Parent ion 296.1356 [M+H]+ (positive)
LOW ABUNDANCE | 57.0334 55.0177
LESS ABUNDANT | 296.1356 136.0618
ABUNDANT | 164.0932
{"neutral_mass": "295.1281", "formula": "C12H17N5O4", "neutral_losses": "C5H8O4 (an anhydropentose) to 164.0932", "diagnostic_ions": "136.0618 = protonated adenine", "name": "n6-ethyladenosine", "smiles": "CCNc1ncnc2c1ncn2C1OC(CO)C(O)C1O", "instrument": "Orbitrap ID-X", "collision_energy": "NCE 20/30/60 merged"}
